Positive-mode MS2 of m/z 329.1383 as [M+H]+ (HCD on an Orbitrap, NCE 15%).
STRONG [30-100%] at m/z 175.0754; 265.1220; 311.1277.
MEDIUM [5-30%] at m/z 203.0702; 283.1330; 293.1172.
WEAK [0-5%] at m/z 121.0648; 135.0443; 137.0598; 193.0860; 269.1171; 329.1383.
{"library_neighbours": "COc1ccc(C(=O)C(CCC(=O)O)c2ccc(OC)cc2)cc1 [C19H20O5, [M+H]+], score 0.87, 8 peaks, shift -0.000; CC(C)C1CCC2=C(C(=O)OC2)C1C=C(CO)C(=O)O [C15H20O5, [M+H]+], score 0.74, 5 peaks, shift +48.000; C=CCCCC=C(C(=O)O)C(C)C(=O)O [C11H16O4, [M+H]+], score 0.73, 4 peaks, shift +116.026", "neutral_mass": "328.1311", "candidate_formulas": "C19H20O5 (-0.2 ppm), C9H18F2N6O5 (+1.1 ppm), C10H22F2N6S2 (-1.6 ppm), C12H20N6O3S (-2.2 ppm), C20H16N4O (-4.2 ppm); 26 CHNOPSFCl formulas within 5 ppm", "formula": "C19H20O5", "class": "Stilbenes", "smiles": "COc1ccccc1C(=O)C(CCC(=O)O)c1ccccc1OC"}
